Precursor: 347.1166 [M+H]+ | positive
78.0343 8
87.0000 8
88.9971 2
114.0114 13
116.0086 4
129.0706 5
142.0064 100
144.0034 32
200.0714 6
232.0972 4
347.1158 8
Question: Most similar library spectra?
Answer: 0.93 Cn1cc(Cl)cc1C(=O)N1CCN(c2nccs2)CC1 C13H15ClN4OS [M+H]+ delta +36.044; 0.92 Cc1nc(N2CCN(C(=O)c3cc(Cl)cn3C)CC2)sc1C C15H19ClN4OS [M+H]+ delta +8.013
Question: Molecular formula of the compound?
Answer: C18H19ClN2O3
Question: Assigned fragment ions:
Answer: 142.0064 C6H5ClNO+; 114.0114 C5H5ClN+; 78.0343 C5H4N+
Question: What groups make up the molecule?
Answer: ester, amide, methoxy, benzene ring, pyrrolidine, aryl chloride
Question: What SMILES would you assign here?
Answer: COC(=O)C1CN(C(=O)c2cc(Cl)cn2C)CC1c1ccccc1
Question: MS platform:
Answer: Bruker timsTOF Pro 2
Question: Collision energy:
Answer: 20/40/60 eV combined
Question: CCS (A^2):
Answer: 181.2
